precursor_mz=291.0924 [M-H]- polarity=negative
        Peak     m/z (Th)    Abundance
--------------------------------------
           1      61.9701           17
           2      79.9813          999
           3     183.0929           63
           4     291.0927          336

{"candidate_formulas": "C13H13F5N2 (-0.7 ppm), C13H16N4O2S (+1.0 ppm), C12H20O6S (+5.5 ppm); 39 CHNOPSFCl formulas within 10 ppm", "formula": "C13H16N4O2S", "smiles": "NS(=O)(=O)NCc1nn(-c2ccccc2)c2c1CCC2", "instrument": "Bruker timsTOF Pro 2", "collision_energy": "20 eV", "ccs": "174.3"}
